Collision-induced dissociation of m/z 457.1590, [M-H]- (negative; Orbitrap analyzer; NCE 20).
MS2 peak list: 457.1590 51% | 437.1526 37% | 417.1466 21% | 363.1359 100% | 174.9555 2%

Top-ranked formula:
C22H21F3N6O2
Give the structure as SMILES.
C=CC(=O)Nc1cc(C)ccc1Nc1nc(Nc2cc(OC)ncc2C)ncc1C(F)(F)F
